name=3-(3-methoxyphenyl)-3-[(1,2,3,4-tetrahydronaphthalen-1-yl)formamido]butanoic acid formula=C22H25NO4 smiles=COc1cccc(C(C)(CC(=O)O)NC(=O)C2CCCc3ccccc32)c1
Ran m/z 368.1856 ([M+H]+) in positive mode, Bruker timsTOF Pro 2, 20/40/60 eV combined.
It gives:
(91.0551 0.20) = C7H7+,(130.0664 0.05) = C9H8N+,(131.0862 0.83) = C10H11+,(147.0809 0.21) = C10H11O+
(151.0758 0.16) = C9H11O2+,(175.0760 0.20) = C11H11O2+,(176.1077 1.00) = C11H14NO+,(193.0864 0.08) = C11H13O3+
CCS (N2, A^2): 185.2
